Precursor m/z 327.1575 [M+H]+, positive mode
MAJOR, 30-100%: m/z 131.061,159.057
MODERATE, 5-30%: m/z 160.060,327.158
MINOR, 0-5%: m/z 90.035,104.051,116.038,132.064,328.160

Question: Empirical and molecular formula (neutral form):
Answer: C16H18N6O2
Question: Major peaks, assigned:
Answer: 159.057 C9H7N2O+, 131.061 C8H7N2+, 116.038 C7H4N2+
Question: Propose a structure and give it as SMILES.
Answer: c1(C2CC(OC)CN2C(=O)c2ccc3c(c2)ncn3C)ncn[nH]1
Question: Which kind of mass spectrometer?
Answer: Bruker timsTOF Pro 2
Question: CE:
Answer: 20/40/60 eV combined
Question: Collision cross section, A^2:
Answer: 176.7
